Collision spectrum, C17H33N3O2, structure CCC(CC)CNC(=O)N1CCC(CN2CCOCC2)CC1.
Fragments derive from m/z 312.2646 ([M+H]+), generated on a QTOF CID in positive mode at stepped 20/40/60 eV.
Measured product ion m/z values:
98.0965 100
100.0761 9
185.1641 3
211.1454 15
225.1952 8
312.2627 20
